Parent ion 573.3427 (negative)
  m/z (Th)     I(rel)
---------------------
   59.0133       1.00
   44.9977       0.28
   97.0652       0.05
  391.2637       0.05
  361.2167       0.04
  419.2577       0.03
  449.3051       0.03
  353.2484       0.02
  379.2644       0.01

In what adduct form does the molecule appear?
[M+HCOO]-
Which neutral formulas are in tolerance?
C26H49FN6S2 (+0.2 ppm), C19H49N10O3PS (-0.5 ppm), C26H49N4O5P (+0.8 ppm), C32H48O6 (-1.1 ppm), C28H45ClN8 (-2.0 ppm); 62 CHNOPSFCl formulas within 5 ppm
Which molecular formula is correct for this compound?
C32H48O6
Top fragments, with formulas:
97.0652 C6H9O-, 59.0133 C2H3O2-, 44.9977 CHO2-
Assigned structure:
C12C(O)CC3=C(C(C)CC(OC(C)=O)C4OC4(C)C)C(=O)CC3(C)C1(C)CCC1C(C)(C)C(=O)CCC12C
Proper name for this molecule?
Alisol C monoacetate
What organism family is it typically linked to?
Alismataceae
Which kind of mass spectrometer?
Orbitrap ID-X
CE:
NCE 60%
